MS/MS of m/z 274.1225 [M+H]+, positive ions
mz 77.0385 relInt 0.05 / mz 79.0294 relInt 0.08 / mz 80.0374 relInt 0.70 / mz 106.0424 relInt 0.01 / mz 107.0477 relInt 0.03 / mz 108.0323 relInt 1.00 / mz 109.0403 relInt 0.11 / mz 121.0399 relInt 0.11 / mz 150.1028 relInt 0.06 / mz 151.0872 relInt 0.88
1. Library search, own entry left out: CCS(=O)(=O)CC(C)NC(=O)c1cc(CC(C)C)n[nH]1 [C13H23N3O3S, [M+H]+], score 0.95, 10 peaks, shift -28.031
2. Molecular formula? C11H19N3O3S
3. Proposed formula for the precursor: C11H20N3O3S+
4. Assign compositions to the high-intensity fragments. 151.0872 C8H11N2O+, 108.0323 C5H4N2O+, 80.0374 C4H4N2+
5. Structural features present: amide; sulfone; pyrazole
6. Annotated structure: CC(C)Cc1cc(C(=O)NCCS(C)(=O)=O)[nH]n1
7. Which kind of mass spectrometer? Bruker timsTOF Pro 2
8. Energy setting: 60 eV
9. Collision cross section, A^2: 163.6
